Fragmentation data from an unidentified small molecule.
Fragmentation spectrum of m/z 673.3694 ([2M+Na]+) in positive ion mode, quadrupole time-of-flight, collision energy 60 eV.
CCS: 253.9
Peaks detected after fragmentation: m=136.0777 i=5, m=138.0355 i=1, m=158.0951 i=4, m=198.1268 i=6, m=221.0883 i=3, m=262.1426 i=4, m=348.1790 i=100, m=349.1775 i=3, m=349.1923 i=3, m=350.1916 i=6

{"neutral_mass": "325.1903", "precursor_ion": "C36H46N10NaO2+", "fragments": "348.1790 C18H23N5NaO+, 198.1268 C14H16N+, 158.0951 C9H13NNa+", "formula": "C18H23N5O", "rdbe": "10", "groups": "alcohol; tertiary amine; nitrile; benzene ring; pyrrolidine", "smiles": "CC(C)(C#N)c1ccccc1CN1CCC(O)(Cn2ccnn2)C1", "name": "2-[2-({3-hydroxy-3-[(1H-1,2,3-triazol-1-yl)methyl]pyrrolidin-1-yl}methyl)phenyl]-2-methylpropanenitrile"}
